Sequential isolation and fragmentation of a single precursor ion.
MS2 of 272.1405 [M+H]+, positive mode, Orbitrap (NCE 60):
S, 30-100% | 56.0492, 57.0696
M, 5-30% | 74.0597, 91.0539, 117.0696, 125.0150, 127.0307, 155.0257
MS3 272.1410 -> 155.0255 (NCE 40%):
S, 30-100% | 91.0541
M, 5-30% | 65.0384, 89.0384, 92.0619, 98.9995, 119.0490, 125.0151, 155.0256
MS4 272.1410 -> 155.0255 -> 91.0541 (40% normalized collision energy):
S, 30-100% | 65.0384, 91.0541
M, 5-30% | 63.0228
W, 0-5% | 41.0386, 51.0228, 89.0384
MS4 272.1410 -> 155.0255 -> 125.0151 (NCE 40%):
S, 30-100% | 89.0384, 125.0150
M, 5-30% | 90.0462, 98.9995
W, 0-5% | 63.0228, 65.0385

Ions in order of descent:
C14H23ClNO2+ -(C6H15NO)-> C8H8ClO+ -(CHClO)-> C7H7+
C14H23ClNO2+ -(C6H15NO)-> C8H8ClO+ -(CH2O)-> C7H6Cl+
Formula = C14H22ClNO2
Class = Phenol ethers
Smiles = Cc1ccc(Cl)c(OCC(O)CNC(C)(C)C)c1
Name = Bupranolol
